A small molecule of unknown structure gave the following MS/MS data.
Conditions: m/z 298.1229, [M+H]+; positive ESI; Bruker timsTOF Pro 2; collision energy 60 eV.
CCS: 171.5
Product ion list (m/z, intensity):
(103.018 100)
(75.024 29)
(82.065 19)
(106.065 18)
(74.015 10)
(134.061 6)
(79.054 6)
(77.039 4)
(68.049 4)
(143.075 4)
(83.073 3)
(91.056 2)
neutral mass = 297.1147
precursor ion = C13H20N3O3S+
fragments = 134.061 C8H8NO+; 106.065 C7H8N+; 103.018 C7H3O+; 82.065 C5H8N+; 79.054 C6H7+; 77.039 C6H5+; 75.024 C6H3+; 74.015 C6H2+
diagnostic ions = 77.039 = phenyl
formula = C13H19N3O3S
rdbe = 6
smiles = CNC(=O)c1ccc(S(=O)(=O)N2CCC(CN)C2)cc1
